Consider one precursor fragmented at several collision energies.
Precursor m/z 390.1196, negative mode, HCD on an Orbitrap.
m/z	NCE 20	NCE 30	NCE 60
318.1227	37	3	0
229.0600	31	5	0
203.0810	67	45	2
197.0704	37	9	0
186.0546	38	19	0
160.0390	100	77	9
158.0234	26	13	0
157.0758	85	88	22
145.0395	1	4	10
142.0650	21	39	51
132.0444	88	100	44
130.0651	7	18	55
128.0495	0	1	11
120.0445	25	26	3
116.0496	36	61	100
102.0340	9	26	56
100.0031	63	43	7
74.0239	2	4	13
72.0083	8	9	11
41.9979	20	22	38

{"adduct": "[M-H]-", "fragments": "229.0600 C12H9N2O3-; 157.0758 C10H9N2-; 142.0650 C10H8N-; 130.0651 C9H8N-; 128.0495 C9H6N-; 116.0496 C8H6N-; 100.0031 C3H2NO3-; 74.0239 C2H4NO2-", "formula": "C20H17N5O4", "smiles": "O=C(Cn1nnc2ccccc2c1=O)NC(Cc1c[nH]c2ccccc12)C(=O)O"}
